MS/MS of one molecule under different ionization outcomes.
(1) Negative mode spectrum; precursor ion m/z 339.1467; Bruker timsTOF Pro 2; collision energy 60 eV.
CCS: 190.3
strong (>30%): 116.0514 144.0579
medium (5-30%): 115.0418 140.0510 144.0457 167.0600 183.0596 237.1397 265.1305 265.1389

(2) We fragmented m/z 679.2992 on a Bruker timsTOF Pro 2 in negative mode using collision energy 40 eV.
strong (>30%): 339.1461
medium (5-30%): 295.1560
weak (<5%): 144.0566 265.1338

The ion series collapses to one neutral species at 340.1540 from 339.1467 as [M-H]-; 340.1532 from 679.2992 as [2M-H]-.
Question: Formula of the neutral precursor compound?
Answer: C18H20N4O3
Question: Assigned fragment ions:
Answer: from the [M-H]- precursor, 144.0579 C8H6N3-; 144.0457 C9H6NO-
Question: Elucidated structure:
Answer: O=C(O)C1CC2CCCCC2N1C(=O)c1ccc(-n2ccnn2)cc1
Question: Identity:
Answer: 1-[4-(1H-1,2,3-triazol-1-yl)benzoyl]-octahydro-1H-indole-2-carboxylic acid
